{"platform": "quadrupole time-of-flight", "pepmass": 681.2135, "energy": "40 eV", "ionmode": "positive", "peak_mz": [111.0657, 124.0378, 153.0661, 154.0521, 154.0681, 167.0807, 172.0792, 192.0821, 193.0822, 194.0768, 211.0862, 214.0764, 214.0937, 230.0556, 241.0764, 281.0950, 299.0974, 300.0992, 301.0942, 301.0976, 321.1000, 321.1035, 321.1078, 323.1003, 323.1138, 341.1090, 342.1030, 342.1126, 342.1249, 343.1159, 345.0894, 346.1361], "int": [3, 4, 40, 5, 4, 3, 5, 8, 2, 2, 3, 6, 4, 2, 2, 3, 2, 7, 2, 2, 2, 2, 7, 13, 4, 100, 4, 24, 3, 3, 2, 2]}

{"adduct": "[2M+H]+", "neutral_mass": "340.1035", "formula": "C16H15F3N2O3", "smiles": "Cc1cc(C(=O)N2CCOC(c3ccccc3C(F)(F)F)C2)no1"}
